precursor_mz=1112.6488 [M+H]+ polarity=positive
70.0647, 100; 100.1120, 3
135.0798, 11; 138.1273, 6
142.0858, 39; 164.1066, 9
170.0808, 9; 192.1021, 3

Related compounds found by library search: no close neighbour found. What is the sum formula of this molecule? C57H89N7O15. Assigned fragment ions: 170.0808 C8H12NO3+, 142.0858 C7H12NO2+, 100.1120 C6H14N+, 70.0647 C4H8N+. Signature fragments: 70.0647 = pyrrolinium (proline/pyrrolidine immonium). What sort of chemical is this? Organic acids and derivatives / Peptidomimetics. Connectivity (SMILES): CCC(C)C1NC(=O)C(NC(=O)C(CC(C)C)N(C)C(=O)C2CCCN2C(=O)C(C)O)C(C)OC(=O)C(Cc2ccc(OC)cc2)N(C)C(=O)C2CCCN2C(=O)C(CC(C)C)NC(=O)C(C)C(=O)C(C(C)C)OC(=O)CC1O. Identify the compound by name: Didemnin B. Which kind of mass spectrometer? Orbitrap ID-X. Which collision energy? 60% (normalized).
